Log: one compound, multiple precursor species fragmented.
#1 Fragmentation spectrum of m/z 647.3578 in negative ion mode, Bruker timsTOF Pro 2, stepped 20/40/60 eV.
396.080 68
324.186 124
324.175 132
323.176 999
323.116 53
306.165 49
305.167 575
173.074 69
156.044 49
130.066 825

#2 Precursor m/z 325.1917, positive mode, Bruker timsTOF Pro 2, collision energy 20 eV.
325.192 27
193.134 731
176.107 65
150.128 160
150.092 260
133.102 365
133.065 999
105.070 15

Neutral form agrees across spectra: 324.1825 from 647.3578 as [2M-H]-, 324.1844 from 325.1917 as [M+H]+.
- Assigned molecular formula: C20H24N2O2
- Annotate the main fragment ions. from the [M+H]+ precursor, 193.134 C11H17N2O+; 150.128 C10H16N+; 150.092 C9H12NO+; 133.102 C10H13+; 133.065 C9H9O+
- What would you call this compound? 1-[2-(3,5-dimethylphenyl)ethyl]-3-[(1R,2S)-2-hydroxy-2,3-dihydro-1H-inden-1-yl]urea
- Annotated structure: Cc1cc(C)cc(CCNC(=O)NC2c3ccccc3CC2O)c1
